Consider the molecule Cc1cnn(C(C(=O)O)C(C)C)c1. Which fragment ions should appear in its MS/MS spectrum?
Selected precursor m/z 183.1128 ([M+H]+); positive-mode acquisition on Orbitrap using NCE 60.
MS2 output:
42.0337 7
45.0334 8
53.0384 6 C4H5+
55.0540 100 C4H7+
56.0493 8
59.0489 20 C3H7O+
83.0601 60 C4H7N2+
95.0601 20 C5H7N2+
